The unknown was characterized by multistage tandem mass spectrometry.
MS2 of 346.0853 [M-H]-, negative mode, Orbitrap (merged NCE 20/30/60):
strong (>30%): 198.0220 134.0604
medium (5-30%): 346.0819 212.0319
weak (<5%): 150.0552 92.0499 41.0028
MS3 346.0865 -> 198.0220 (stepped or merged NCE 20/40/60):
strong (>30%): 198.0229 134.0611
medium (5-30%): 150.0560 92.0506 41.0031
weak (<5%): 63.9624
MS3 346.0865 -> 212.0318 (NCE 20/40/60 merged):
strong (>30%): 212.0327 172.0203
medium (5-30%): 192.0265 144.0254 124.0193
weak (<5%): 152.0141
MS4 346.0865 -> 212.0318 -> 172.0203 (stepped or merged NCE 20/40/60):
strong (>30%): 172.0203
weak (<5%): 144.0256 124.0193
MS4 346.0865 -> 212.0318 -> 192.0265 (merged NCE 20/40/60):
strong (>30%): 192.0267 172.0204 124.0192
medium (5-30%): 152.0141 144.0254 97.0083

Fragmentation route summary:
C16H16N3O4S- -(C8H8N2O)-> C8H8NO3S-
1. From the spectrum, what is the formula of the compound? C16H17N3O4S
2. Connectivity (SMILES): c1ccc(C)cc1C(=O)NNS(=O)(=O)c1ccc(NC(C)=O)cc1
